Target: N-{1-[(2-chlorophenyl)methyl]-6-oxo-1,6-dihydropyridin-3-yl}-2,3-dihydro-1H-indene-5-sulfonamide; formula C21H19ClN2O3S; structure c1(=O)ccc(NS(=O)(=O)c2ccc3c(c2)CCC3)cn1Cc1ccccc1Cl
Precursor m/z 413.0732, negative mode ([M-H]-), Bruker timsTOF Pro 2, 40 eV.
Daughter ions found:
[181.033,100] [C9H9O2S-] [288.058,42] [413.073,2] [C21H18ClN2O3S-]
